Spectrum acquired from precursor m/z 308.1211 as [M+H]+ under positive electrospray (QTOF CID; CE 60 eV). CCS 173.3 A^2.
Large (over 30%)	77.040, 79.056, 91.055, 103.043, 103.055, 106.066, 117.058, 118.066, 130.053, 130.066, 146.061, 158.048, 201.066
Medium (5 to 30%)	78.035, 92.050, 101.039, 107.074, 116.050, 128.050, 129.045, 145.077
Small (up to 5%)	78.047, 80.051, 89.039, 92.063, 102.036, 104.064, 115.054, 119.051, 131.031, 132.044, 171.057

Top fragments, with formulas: 201.066 C11H9N2O2+, 158.048 C9H6N2O+, 129.045 C8H5N2+, 118.066 C5H9FNO+, 116.050 C5H7FNO+, 103.043 C4H6FNO+
Ion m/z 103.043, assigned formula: C4H6FNO+
Elemental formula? C15H15F2N3O2
Q: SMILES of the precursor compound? c1(C)ccc(-n2[nH]c(C(=O)NC3CC3C(F)F)cc2=O)cc1
